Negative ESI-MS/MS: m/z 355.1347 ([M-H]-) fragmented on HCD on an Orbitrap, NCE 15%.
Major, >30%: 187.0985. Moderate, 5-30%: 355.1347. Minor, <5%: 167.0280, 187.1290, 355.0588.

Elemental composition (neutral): C17H20N6OS. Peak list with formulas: 187.0985 C10H11N4-. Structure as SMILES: C1CN(c2ccc(C#N)cn2)CCN1C(=O)NC(C)c1nc(C)cs1.
